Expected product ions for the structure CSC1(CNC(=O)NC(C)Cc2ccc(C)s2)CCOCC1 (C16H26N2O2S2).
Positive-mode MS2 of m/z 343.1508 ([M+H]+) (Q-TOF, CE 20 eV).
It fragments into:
strong (>30%): 97.0653 139.0584 145.0689 295.1475
medium (5-30%): 114.0922 156.0846 162.0954 199.0902 343.1511
weak (<5%): 183.1132 265.1362
CCS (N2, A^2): 175.4
